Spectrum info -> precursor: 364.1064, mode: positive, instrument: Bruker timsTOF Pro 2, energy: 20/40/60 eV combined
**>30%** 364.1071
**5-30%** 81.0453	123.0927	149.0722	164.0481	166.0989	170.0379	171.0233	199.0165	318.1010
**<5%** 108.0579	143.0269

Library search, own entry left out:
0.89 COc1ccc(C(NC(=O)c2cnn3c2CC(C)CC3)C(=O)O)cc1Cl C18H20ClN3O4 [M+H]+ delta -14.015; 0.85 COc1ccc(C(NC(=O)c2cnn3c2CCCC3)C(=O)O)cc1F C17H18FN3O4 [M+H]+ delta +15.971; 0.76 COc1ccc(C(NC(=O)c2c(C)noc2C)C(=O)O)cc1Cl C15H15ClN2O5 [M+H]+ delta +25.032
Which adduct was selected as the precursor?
[M+H]+
Which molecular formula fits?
C17H18ClN3O4
Interpreted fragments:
199.0165 C9H8ClO3+; 170.0379 C8H9ClNO+; 123.0927 C7H11N2+
Enter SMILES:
O=C(O)C(NC(=O)c1cnn2c1CCCC2)c1ccc(OC)c(Cl)c1
Name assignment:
2-(3-chloro-4-methoxyphenyl)-2-({4H,5H,6H,7H-pyrazolo[1,5-a]pyridin-3-yl}formamido)acetic acid
